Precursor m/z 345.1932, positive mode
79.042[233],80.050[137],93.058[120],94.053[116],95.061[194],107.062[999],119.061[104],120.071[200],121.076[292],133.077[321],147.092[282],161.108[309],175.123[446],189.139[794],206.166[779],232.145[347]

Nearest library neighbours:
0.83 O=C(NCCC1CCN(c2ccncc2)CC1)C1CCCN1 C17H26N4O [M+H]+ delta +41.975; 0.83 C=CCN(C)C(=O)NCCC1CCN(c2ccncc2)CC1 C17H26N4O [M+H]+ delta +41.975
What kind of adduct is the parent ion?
[M+H]+
Formula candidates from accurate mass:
C18H24N4O3 (+3.1 ppm), C10H29ClN8OS (-4.2 ppm), C12H25N8O2P (+6.1 ppm); 41 CHNOPSFCl formulas within 10 ppm
Determine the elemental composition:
C18H24N4O3
Composition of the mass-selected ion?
C18H25N4O3+
Major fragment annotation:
206.166 C12H20N3+, 189.139 C12H17N2+, 107.062 C6H7N2+
Q: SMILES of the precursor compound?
O=C(NCCC1CCN(c2ccncc2)CC1)c1conc1COC
Name:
3-(methoxymethyl)-N-{2-[1-(pyridin-4-yl)piperidin-4-yl]ethyl}-1,2-oxazole-4-carboxamide
Instrument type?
Bruker timsTOF Pro 2
Collision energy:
60 eV
CCS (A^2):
185.1
